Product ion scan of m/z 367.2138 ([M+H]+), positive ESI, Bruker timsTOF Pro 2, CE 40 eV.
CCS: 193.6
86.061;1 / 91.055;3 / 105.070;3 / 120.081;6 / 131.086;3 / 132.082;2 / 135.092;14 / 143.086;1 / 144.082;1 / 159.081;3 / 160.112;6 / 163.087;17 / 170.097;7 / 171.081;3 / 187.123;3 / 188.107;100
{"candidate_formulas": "C16H29F3N4S (+0.1 ppm), C21H26N4O2 (+2.6 ppm), C17H31FO7 (+3.1 ppm), C11H30N10S2 (-8.5 ppm); 41 CHNOPSFCl formulas within 10 ppm", "formula": "C21H26N4O2", "precursor_ion": "C21H27N4O2+", "fragments": "188.107 C12H14NO+; 163.087 C9H11N2O+; 135.092 C8H11N2+", "groups": "amide, lactam, benzene ring, pyrazole", "smiles": "O=C(Cc1n[nH]c2c1CCCC2)NC(CN1CCCC1=O)c1ccccc1"}
